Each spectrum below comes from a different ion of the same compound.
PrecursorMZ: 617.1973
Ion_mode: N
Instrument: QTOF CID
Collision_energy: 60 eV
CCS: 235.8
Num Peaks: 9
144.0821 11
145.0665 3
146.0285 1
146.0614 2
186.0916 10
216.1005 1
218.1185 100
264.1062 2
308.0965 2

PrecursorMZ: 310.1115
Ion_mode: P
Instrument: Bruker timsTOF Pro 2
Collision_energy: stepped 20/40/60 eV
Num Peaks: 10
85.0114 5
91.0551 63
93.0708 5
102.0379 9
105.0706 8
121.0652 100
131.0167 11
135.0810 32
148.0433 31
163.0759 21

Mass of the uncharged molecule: 309.1023 from 617.1973 as [2M-H]-; 309.1042 from 310.1115 as [M+H]+.
Empirical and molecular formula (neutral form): C15H19NO4S. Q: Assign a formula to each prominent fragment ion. from the [M+H]+ precursor, 163.0759 C10H11O2+, 148.0433 C5H10NO2S+, 135.0810 C9H11O+, 121.0652 C8H9O+, 91.0551 C7H7+. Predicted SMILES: C(Cc1ccccc1OC)C(=O)NC1(C(=O)O)CCSC1.
